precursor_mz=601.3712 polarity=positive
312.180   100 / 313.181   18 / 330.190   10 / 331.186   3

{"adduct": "[2M+Na]+", "formula": "C15H23N5O", "fragments": "312.180 C15H23N5NaO+", "rdbe": "7", "instrument": "Bruker timsTOF Pro 2", "collision_energy": "20 eV", "ccs": "296.0"}
